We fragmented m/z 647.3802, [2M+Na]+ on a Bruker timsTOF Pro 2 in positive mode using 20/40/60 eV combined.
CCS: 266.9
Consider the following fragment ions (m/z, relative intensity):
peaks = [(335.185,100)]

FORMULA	C18H24N4O
FRAGMENTS	335.185 C18H24N4NaO+
